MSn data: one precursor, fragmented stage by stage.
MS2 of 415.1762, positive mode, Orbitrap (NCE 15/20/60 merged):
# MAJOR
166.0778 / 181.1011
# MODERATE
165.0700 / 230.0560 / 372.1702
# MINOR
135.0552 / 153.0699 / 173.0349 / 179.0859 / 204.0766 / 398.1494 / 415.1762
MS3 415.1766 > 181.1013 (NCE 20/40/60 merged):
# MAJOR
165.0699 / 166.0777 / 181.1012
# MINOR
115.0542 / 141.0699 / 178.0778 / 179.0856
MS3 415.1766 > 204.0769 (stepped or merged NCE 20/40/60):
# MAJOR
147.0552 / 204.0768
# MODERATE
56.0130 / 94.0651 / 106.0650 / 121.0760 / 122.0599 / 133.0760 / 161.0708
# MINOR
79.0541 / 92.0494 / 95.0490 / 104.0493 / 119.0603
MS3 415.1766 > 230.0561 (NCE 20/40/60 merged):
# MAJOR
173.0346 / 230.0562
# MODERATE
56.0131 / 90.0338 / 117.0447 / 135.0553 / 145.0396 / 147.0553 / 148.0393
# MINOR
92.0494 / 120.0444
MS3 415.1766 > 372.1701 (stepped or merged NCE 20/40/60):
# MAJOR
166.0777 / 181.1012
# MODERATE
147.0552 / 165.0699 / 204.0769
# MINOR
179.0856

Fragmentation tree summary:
C24H23N4O3+ -(C10H10N4O3)-> C14H13+
C24H23N4O3+ -(C14H13NO)-> C10H10N3O2+
C24H23N4O3+ -(C13H15N)-> C11H8N3O3+
C24H23N4O3+ -(CHNO)-> C23H22N3O2+
1. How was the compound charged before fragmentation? [M+H]+
2. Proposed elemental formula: C24H22N4O3
3. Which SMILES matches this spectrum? Cc1ccc(-c2cccc(CNC(=O)Nc3cccc(N4C(=O)CNC4=O)c3)c2)cc1
